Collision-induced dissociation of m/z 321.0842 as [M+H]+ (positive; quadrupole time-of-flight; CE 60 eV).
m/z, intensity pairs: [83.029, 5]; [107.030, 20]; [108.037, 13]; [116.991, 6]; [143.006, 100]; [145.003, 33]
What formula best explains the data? C13H18ClFN2O2S
Output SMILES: CCS(=O)(=O)N1CCN(Cc2ccc(F)cc2Cl)CC1
